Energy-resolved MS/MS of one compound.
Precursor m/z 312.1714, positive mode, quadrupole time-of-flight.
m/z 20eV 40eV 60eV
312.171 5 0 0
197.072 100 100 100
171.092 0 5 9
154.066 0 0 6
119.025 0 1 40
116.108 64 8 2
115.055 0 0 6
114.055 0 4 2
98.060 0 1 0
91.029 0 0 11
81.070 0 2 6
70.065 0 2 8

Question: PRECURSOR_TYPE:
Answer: [M+H]+
Question: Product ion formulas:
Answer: 197.072 C12H9N2O+, 119.025 C6H3N2O+, 116.108 C6H14NO+, 91.029 C5H3N2+
Question: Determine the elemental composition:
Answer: C18H21N3O2
Question: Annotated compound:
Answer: 2-(2-hydroxyethyl)-N-(2-phenylpyridin-4-yl)pyrrolidine-1-carboxamide
Question: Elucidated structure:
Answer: c1cc(NC(=O)N2CCCC2CCO)cc(-c2ccccc2)n1
